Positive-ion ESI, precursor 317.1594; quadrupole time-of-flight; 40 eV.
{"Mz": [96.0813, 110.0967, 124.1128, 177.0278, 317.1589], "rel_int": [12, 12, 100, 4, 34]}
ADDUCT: [M+H]+
NEUTRAL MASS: 316.1511
CANDIDATE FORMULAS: C11H20F4N4O2 (-0.4 ppm), C14H19F3N4O (+3.3 ppm), C12H16N10O (+4.0 ppm), C17H18F2N4 (+6.9 ppm); 38 CHNOPSFCl formulas within 10 ppm
FORMULA: C14H19F3N4O
PRECURSOR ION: C14H20F3N4O+
SMILES: Cn1nc(C(F)(F)F)cc1C(=O)NCC12CCCN1CCC2
